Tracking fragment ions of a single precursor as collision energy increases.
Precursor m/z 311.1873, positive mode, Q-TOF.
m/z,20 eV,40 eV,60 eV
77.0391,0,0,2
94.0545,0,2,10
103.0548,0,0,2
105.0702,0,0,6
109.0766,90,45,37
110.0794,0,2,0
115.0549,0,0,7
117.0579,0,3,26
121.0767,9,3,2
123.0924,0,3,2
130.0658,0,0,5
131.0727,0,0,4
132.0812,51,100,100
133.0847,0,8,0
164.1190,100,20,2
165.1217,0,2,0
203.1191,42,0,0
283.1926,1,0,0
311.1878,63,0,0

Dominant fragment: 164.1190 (C9H14N3+) at low energy, 132.0812 (C9H10N+) at high energy.
Question: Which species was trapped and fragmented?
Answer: [M+H]+
Question: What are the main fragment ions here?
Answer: 203.1191 C12H15N2O+, 164.1190 C9H14N3+, 132.0812 C9H10N+, 117.0579 C8H7N+, 109.0766 C6H9N2+
Question: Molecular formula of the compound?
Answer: C18H22N4O
Question: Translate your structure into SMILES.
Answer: C1CN(C(=O)C(C)N2CCc3c(ncn3C)C2)c2ccccc21
